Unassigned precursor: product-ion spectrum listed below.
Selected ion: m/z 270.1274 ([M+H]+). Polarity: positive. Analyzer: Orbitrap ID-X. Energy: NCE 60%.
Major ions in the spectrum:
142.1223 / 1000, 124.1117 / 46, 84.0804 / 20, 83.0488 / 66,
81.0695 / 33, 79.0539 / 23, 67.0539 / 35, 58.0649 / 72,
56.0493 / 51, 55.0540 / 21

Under [M+H]+, neutral M equals 270.1274 - 1.0073 = 269.1201 Da.
5 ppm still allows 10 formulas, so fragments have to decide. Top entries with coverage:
C12H19N3O2S +1.2 ppm, 100%
C9H20FN3O3S -3.0 ppm, 98%
C10H21FNO4P +3.3 ppm, 98%
C10H24NO3PS -4.9 ppm, 98%
Coverage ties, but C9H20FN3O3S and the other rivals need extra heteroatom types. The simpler C12H19N3O2S is right (+1.2 ppm; RDBE 5).
Assigned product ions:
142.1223 C8H16NO+, loss of C4H4N2OS
124.1117 C8H14N+, loss of C4H6N2O2S
83.0488 C5H7O+, loss of C7H13N3OS
58.0649 C3H8N+, loss of C9H12N2O2S
56.0493 C3H6N+, loss of C9H14N2O2S
Portions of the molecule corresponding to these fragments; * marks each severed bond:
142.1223 *C(C)N1CCC(CO)CC1
124.1117 *CC1CCN(C(*)C)CC1
With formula C12H19N3O2S, the structure that explains the spectrum is C(O)C1CCN(C(C)C(=O)Nc2nccs2)CC1.
